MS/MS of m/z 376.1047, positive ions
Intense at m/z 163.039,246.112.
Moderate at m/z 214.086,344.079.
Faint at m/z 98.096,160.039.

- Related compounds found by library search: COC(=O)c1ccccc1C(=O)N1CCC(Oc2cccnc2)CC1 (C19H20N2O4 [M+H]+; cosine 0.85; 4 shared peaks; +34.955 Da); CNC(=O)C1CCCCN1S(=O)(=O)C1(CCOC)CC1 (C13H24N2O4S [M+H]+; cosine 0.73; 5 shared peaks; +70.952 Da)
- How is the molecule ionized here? [M+H]+
- Anyone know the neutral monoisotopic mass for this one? 375.0986
- Which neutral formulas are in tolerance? C15H22Cl2F3NO2 (-1.5 ppm), C18H18ClN3O4 (-3.1 ppm), C16H17ClF3N3O2 (+3.4 ppm), C15H17F3N3O3P (+3.9 ppm), C10H18N9O3PS (-4.5 ppm); 61 CHNOPSFCl formulas within 5 ppm
- Composition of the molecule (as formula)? C18H18ClN3O4
- Assign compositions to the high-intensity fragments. 344.079 C17H15ClN3O3+, 246.112 C14H16NO3+, 214.086 C13H12NO2+, 163.039 C9H7O3+
- What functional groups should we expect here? ester; amide; methoxy; benzene ring; piperidine; pyrimidine; aryl chloride
- Candidate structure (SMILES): COC(=O)c1ccccc1C(=O)N1CCCC(Oc2ncc(Cl)cn2)C1
- MS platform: Orbitrap ID-X
- Collision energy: NCE 20%
